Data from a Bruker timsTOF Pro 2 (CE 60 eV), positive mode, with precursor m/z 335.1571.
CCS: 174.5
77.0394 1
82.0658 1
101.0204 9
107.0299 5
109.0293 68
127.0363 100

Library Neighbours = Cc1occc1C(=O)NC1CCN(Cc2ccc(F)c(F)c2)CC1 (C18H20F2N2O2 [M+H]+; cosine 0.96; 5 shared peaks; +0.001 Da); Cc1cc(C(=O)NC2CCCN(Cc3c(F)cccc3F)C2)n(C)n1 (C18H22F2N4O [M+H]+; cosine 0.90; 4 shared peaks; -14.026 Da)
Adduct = [M+H]+
Candidate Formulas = C19H24FO2P (+0.1 ppm), C20H24ClFO (-0.4 ppm), C18H20F2N2O2 (+1.6 ppm), C11H17F3N8O (+6.2 ppm); 50 CHNOPSFCl formulas within 10 ppm
Formula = C18H20F2N2O2
Precursor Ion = C18H21F2N2O2+
Smiles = c1ccc(CN2CCC(NC(=O)c3ccoc3C)CC2)c(F)c1F
Name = N-{1-[(2,3-difluorophenyl)methyl]piperidin-4-yl}-2-methylfuran-3-carboxamide
